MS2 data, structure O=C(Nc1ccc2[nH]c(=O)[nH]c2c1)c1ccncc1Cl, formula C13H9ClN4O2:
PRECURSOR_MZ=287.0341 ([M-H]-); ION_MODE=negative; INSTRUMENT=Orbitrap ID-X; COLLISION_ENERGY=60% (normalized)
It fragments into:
strong (>30%): 174.0302 [C8H4N3O2-]
medium (5-30%): 41.9981 [CNO-] 91.0297 [C5H3N2-] 119.0246 [C6H3N2O-] 146.0355 [C7H4N3O-]
weak (<5%): 131.0246 [C7H3N2O-]
